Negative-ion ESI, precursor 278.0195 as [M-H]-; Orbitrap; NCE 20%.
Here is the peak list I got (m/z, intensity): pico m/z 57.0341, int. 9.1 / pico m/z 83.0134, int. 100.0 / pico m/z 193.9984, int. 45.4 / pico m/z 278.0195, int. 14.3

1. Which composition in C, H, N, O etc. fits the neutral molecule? C11H9ClF3NO2
2. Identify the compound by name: Fasentin
3. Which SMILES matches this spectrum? CC(=O)CC(=O)Nc1ccc(Cl)c(C(F)(F)F)c1
